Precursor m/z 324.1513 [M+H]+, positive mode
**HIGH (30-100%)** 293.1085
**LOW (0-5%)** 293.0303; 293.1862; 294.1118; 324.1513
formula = C19H18FN3O
neutral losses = CH5N (methylamine) to 293.1085
class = Indoles
smiles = CNCc1ccc(-c2[nH]c3cc(F)cc4c3c2CCNC4=O)cc1
name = Rucaparib
instrument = Orbitrap ID-X
collision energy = NCE 15%
